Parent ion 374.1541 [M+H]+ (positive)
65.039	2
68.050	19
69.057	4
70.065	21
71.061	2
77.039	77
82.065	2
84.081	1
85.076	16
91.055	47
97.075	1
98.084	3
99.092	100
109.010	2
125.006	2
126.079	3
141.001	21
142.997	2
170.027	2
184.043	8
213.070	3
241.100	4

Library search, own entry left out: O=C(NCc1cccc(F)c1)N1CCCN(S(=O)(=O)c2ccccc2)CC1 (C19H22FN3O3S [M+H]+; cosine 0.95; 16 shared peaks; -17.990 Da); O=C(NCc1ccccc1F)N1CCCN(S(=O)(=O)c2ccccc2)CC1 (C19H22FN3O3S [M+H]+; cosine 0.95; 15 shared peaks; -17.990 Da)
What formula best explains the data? C19H23N3O3S
Main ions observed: 184.043 C8H10NO2S+; 141.001 C6H5O2S+; 99.092 C5H11N2+; 91.055 C7H7+; 85.076 C4H9N2+; 77.039 C6H5+; 70.065 C4H8N+; 68.050 C4H6N+
What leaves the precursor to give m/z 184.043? C11H14N2O
Q: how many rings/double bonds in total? 10
In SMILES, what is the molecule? O=C(NCc1ccccc1)N1CCCN(S(=O)(=O)c2ccccc2)CC1
Instrument: Bruker timsTOF Pro 2
Collision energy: 60 eV
CCS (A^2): 183.1
